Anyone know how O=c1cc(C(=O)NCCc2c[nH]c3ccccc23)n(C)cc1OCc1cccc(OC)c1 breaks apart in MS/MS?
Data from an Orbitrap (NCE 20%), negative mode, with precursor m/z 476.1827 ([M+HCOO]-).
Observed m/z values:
peaks = [(41.9980,5),(185.0712,23),(230.0811,3),(309.1111,4),(430.1765,100)]
